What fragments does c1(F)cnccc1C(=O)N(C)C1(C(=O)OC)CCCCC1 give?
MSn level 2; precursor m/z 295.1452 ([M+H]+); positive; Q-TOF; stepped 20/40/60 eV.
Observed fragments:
                    m/z    Relative intensity %                     Ion
=======================================================================
                78.0341                       3                  C5H4N+
                79.0547                       4                   C6H7+
                81.0703                      15                   C6H9+
                97.0330                       5                 C5H4FN+
                98.0409                      67                 C5H5FN+
               112.0562                       2
               112.1131                       2                 C7H14N+
               113.0967                       3                 C7H13O+
               155.0624                      30               C7H8FN2O+
               170.1181                       4               C9H16NO2+
               295.1460                     100            C15H20FN2O3+
